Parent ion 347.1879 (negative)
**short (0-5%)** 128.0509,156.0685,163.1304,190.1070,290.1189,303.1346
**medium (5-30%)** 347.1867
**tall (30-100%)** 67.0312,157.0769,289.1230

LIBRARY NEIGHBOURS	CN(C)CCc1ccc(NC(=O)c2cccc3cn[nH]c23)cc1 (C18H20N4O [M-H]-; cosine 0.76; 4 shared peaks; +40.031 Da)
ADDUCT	[M-H]-
FORMULA	C21H24N4O
SMILES	CN(C)CCc1ccc(NC(=O)c2cccc(Cn3ccnc3)c2)cc1
INSTRUMENT	Bruker timsTOF Pro 2
COLLISION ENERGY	40 eV
CCS	204.3
